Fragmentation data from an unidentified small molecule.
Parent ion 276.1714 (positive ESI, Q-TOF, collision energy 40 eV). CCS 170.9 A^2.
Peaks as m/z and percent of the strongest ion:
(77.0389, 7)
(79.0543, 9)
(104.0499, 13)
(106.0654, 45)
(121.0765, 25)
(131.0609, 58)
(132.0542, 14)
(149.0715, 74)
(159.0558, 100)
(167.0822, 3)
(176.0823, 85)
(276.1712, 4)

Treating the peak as [M+H]+ leaves a neutral of 276.1714 - 1.0073 = 275.1641 Da.
Neutral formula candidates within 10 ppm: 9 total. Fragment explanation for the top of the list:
C8H21N9S +0.2 ppm, 20%
C15H21N3O2 +2.7 ppm, 97%
C10H22ClN7 +5.8 ppm, 2%
C8H18FN9O +8.3 ppm, 63%
Selected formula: C15H21N3O2 (error +2.7 ppm, RDBE 7).
Annotated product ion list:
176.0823 C9H10N3O+, loss of C6H12O
159.0558 C9H7N2O+, loss of C6H15NO
132.0542 C7H6N3+, loss of C8H16O2
131.0609 C8H7N2+, loss of C7H15NO2
106.0654 C7H8N+, loss of C8H14N2O2
Fragment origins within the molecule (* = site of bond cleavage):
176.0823 *NC(=O)c1ccc2cncn2c1C
159.0558 *C(=O)c1ccc2cncn2c1C
131.0609 *c1ccc2cncn2c1C
Assigned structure CCC(C)(CCO)NC(=O)c1ccc2cncn2c1C; molecular formula C15H21N3O2.
Can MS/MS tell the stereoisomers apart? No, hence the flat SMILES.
